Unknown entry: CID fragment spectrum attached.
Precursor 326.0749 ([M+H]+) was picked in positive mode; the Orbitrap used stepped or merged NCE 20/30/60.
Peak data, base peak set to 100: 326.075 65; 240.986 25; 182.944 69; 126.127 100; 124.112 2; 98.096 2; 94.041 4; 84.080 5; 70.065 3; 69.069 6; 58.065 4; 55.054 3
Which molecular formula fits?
C15H20BrNO2
What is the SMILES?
CC(CN1CCCCC1)OC(=O)c1ccccc1Br
